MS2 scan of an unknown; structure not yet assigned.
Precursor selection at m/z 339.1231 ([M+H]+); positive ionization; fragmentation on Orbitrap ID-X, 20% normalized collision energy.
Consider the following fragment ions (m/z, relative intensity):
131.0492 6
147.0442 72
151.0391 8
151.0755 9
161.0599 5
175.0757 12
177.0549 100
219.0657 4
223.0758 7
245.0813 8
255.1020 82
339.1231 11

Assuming [M+H]+, what neutral mass results? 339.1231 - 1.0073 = 338.1158 Da.
Only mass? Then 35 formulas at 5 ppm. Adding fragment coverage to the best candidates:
C20H18O5 +1.2 ppm, 100%
C18H20F2O2S +1.8 ppm, 98%
C15H19ClN4O3 +3.7 ppm, 98%
C14H19N4O4P +4.2 ppm, 100%
Parsimony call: C20H18O5 (+1.2 ppm, RDBE 12) beats C14H19N4O4P, which covers the fragments equally but needs more heteroatom kinds.
Annotated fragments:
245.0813 C14H13O4+, loss of C6H6O
177.0549 C10H9O3+, loss of C10H10O2; feruloyl acylium
175.0757 C11H11O2+, loss of C9H8O3
161.0599 C10H9O2+, loss of C10H10O3
151.0755 C9H11O2+, loss of C11H8O3
147.0442 C9H7O2+, loss of C11H12O3; coumaroyl acylium
131.0492 C9H7O+, loss of C11H12O4
Fragments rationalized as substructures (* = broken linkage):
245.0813 *C=CC(=O)CC(=O)C=Cc1ccc(O)c(OC)c1
177.0549 *C(=O)C=Cc1ccc(O)c(OC)c1
175.0757 *CC(=O)C=Cc1ccc(*)c(OC)c1
161.0599 *CC(=O)C=Cc1ccc(O)cc1
Record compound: Demethoxycurcumin [C20H18O5] COc1cc(C=CC(=O)CC(=O)C=Cc2ccc(O)cc2)ccc1O
NP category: Shikimates and Phenylpropanoids > Diarylheptanoids
Has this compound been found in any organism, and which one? Curcuma longa, Etlingera elatior, Curcuma xanthorrhiza, Curcuma mangga and others
